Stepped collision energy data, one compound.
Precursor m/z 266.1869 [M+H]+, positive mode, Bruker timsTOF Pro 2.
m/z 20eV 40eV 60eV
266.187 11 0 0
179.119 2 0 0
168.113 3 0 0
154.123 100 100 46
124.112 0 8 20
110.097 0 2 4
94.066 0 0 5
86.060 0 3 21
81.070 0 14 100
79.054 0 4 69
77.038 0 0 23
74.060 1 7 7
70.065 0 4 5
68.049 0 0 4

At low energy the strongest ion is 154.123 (C9H16NO+), but at high energy 81.070 (C6H9+) outgrows it.
{"fragments": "154.123 C9H16NO+; 124.112 C8H14N+; 86.060 C4H8NO+; 81.070 C6H9+; 79.054 C6H7+; 77.038 C6H5+", "formula": "C14H23N3O2", "smiles": "CC(C)c1nnc(CN2CCOC3(CCCC3)C2)o1"}
